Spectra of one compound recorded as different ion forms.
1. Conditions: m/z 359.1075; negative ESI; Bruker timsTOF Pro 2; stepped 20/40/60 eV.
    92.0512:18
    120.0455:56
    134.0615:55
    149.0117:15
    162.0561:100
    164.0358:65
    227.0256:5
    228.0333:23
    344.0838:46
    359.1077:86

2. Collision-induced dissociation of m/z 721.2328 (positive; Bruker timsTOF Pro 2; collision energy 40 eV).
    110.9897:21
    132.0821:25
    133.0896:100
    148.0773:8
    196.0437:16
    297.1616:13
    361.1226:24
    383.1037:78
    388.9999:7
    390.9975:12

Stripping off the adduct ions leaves 360.1148 from 359.1075 as [M-H]-; 360.1128 from 721.2328 as [2M+H]+.
Question: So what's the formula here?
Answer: C18H20N2O4S
Question: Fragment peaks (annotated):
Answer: from the [2M+H]+ precursor, 196.0437 C9H10NO2S+, 148.0773 C9H10NO+, 133.0896 C9H11N+, 132.0821 C9H10N+
Question: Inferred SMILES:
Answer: COc1ccc(NC(C)=O)cc1S(=O)(=O)N1CCCc2ccccc21
